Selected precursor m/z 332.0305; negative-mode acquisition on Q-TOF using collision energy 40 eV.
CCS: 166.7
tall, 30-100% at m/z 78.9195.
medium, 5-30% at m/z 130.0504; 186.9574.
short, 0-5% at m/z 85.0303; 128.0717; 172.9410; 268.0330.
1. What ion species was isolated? [M-H]-
2. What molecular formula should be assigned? C13H17BrFNO3
3. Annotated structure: CCN(Cc1cc(Br)ccc1F)CC(C)(O)C(=O)O
